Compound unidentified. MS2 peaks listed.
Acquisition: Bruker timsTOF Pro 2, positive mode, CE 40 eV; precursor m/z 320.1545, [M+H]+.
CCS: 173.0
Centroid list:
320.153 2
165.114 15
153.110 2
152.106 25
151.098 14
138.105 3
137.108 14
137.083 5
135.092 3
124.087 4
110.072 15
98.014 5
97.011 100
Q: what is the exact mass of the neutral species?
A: 319.1467
Q: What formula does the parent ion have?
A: C15H22N5OS+
Q: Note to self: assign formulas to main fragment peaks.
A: 165.114 C8H13N4+; 151.098 C7H11N4+; 137.083 C6H9N4+; 124.087 C6H10N3+; 110.072 C5H8N3+; 97.011 C5H5S+
Q: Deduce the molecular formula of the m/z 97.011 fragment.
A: C5H5S+
Q: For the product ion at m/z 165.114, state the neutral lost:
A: C7H9NOS
Q: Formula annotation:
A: C15H21N5OS
Q: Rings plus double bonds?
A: 8
Q: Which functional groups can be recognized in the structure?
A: amide, tertiary amine, thiophene
Q: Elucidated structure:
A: CCc1nnc2n1CCN(CC(=O)N(C)Cc1cccs1)C2
